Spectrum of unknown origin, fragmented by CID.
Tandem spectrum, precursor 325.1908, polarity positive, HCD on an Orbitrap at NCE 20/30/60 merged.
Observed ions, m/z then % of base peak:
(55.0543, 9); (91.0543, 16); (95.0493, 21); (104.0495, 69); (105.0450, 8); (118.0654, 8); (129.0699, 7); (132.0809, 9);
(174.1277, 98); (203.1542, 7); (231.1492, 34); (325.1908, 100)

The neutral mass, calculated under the [M+H]+ assumption, is 325.1908 - 1.0073 = 324.1835 Da.
My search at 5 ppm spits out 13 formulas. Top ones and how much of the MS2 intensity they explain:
C20H24N2O2 -0.8 ppm, 100%
C15H25ClN6 +1.9 ppm, 93%
C13H24N8S -2.9 ppm, 81%
C13H21FN8O +4.0 ppm, 100%
C17H25FN2O3 -4.3 ppm, 100%
Result: C20H24N2O2 (-0.8 ppm, RDBE 10). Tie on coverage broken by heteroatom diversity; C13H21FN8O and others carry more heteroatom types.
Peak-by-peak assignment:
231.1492 C14H19N2O+, loss of C6H6O
203.1542 C13H19N2+, loss of C7H6O2
174.1277 C12H16N+, loss of C8H9NO2
132.0809 C9H10N+, loss of C11H15NO2
118.0654 C8H8N+, loss of C12H17NO2
104.0495 C7H6N+, loss of C13H19NO2
95.0493 C6H7O+, loss of C14H18N2O
91.0543 C7H7+, loss of C13H18N2O2
55.0543 C4H7+, loss of C16H18N2O2
Observed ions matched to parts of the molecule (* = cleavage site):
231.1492 *CC(=O)NN=C(CCCCC)c1ccccc1
174.1277 *N=C(CCCCC)c1ccccc1
132.0809 *CCC(=N*)c1ccccc1
118.0654 *CC(=N*)c1ccccc1
Result: 2-PHENOXY-N'-[(1Z)-1-PHENYLHEXYLIDENE]ACETOHYDRAZIDE | C20H24N2O2 | CCCCCC(=NNC(=O)COc1ccccc1)c1ccccc1
